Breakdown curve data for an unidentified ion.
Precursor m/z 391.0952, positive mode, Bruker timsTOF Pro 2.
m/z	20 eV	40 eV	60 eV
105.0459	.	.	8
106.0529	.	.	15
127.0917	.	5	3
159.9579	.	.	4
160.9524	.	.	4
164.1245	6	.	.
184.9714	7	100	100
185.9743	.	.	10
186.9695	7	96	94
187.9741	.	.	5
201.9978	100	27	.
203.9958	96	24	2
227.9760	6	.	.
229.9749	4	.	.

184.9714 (C6H6BrN2+) becomes the base peak at high energy, while 201.9978 (C6H9BrN3+) holds that role at low energy.
- What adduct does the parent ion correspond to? [M+H]+
- Neutral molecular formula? C15H21BrF2N4O
- Output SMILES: c1(C(C)NC(=O)NC(C)C2CCC(F)(F)CC2)ncc(Br)cn1
- Name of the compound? 3-[1-(5-bromopyrimidin-2-yl)ethyl]-1-[1-(4,4-difluorocyclohexyl)ethyl]urea
